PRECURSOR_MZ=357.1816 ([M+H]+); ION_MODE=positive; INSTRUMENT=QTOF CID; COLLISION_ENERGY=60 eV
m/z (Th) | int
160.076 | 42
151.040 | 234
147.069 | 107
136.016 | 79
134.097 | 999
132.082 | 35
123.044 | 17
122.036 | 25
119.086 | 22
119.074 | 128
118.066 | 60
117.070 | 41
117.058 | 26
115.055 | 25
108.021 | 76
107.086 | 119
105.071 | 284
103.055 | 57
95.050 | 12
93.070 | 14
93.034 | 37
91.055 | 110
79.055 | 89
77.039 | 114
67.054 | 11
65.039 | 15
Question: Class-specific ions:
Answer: 77.039 = phenyl
Question: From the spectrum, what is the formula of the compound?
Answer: C20H24N2O4
Question: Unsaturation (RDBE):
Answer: 10
Question: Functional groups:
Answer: amide; methoxy; benzene ring
Question: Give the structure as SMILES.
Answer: COc1cccc(C(=O)N(C)C)c1OCC(=O)Nc1cccc(C)c1C
